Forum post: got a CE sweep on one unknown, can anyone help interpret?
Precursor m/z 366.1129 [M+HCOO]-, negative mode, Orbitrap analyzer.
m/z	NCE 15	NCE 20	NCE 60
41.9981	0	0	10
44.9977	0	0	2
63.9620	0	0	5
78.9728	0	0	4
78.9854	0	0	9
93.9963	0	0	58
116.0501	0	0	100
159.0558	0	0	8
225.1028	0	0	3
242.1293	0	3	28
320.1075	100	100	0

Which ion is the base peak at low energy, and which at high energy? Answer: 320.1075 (C15H18N3O3S-) and 116.0501 (C8H6N-), respectively.
- Deduce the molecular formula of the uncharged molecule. C15H19N3O3S
- What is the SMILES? CS(=O)(=O)N1CCCC(NC(=O)c2cc3ccccc3[nH]2)C1
